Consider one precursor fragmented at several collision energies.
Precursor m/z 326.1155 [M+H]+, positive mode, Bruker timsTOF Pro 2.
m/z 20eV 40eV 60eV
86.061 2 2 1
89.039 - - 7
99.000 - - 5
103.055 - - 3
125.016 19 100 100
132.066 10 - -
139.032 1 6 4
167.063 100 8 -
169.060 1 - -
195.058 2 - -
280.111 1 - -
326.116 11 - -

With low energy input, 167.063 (C10H12Cl+) is the prominent product ion; with high energy input, 125.016 (C7H6Cl+) is.
- Write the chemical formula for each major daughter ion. 167.063 C10H12Cl+, 125.016 C7H6Cl+
- State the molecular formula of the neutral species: C16H20ClNO4
- Canonical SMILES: C1CN(C(=O)C(C)(C)Cc2cccc(Cl)c2)CC(C(=O)O)O1
